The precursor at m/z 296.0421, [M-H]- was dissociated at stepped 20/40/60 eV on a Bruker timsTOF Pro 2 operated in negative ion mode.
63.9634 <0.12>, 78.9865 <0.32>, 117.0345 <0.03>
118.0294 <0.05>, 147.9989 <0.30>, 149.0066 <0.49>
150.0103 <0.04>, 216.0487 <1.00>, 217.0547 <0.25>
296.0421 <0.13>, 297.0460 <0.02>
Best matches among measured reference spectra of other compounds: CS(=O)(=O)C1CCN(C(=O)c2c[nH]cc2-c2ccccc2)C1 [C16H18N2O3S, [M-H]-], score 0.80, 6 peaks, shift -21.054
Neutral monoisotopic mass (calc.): 297.0493
So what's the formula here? C13H15NO3S2
Major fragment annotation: 216.0487 C12H10NOS-; 78.9865 CH3O2S-; 63.9634 O2S-
Inferred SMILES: CC(C)(c1nc(-c2ccc(O)cc2)cs1)S(C)(=O)=O
